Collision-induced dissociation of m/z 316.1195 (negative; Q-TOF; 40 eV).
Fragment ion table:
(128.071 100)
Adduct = [M-H]-
Formula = C17H19NO5
Smiles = COc1ccc2c(CC(=O)N3CCCCC3C(=O)O)coc2c1
